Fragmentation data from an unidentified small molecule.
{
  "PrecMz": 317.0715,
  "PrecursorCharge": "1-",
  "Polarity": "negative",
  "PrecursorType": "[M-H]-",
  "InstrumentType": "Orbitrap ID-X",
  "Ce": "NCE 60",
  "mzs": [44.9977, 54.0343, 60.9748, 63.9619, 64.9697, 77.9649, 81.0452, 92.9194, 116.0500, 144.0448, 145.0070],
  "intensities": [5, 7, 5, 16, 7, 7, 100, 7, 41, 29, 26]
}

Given [M-H]-, one obtains M = 317.0715 + 1.0073 = 318.0788 Da.
The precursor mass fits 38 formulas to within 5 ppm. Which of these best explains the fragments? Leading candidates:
C14H14N4O3S +0.4 ppm, 87%
C11H15FN4O4S -3.2 ppm, 87%
C11H12F2N4O5 +3.8 ppm, 83%
C12H19N2O4PS -4.8 ppm, 87%
Result: C14H14N4O3S (+0.4 ppm, RDBE 10). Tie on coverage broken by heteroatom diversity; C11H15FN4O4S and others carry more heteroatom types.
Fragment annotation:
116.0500 C8H6N-, loss of C6H7N3O3S
81.0452 C4H5N2-, loss of C10H8N2O3S
77.9649 NO2S-, loss of C14H13N3O
64.9697 HO2S-, loss of C14H12N4O
63.9619 O2S-, loss of C14H13N4O
Substructures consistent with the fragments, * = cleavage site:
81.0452 *c1cnn(C)c1
77.9649 *NS(*)(=O)=O
The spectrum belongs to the C14H14N4O3S compound Cn1cc(S(=O)(=O)NCc2cccnc2-c2ccco2)cn1.
